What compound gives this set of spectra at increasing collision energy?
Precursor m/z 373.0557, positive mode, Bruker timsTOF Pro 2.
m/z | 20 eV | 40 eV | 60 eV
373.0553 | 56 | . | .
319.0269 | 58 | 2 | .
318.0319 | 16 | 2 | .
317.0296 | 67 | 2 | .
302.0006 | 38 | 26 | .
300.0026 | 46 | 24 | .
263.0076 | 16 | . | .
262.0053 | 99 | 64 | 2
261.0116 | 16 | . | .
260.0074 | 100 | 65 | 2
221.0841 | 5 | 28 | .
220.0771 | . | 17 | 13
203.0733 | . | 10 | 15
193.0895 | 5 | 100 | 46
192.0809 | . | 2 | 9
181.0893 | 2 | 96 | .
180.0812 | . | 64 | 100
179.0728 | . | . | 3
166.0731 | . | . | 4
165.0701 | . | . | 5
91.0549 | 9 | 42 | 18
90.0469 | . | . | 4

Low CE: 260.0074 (C13H11BrN+) most intense. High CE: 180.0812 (C13H10N+) most intense.
{"adduct": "[M+H]+", "fragments": "317.0296 C15H14BrN2O+; 300.0026 C15H11BrNO+; 260.0074 C13H11BrN+; 221.0841 C15H11NO+; 220.0771 C15H10NO+; 203.0733 C15H9N+; 193.0895 C14H11N+; 181.0893 C13H11N+", "formula": "C18H17BrN2O2", "smiles": "CCC(=O)N1CC(=O)Nc2ccc(Br)cc2C1c1ccccc1"}
